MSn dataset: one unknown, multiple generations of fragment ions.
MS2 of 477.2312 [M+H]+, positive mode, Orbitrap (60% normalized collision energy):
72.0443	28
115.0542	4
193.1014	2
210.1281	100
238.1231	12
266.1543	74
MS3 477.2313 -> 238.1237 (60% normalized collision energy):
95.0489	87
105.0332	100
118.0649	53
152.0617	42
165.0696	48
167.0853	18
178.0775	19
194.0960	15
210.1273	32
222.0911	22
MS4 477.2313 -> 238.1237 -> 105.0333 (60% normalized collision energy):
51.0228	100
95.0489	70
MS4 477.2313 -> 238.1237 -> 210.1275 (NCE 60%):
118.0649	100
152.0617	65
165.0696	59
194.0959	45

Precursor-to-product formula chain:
C29H34ClN2O2+ -(C13H18ClNO)-> C16H16NO+ -(C9H11N)-> C7H5O+
C29H34ClN2O2+ -(C13H18ClNO)-> C16H16NO+ -(CO)-> C15H16N+
Formula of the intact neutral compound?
C29H33ClN2O2
Canonical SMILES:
CN(C)C(=O)C(CCN1CCC(O)(c2ccc(Cl)cc2)CC1)(c1ccccc1)c1ccccc1
Name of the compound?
loperamide
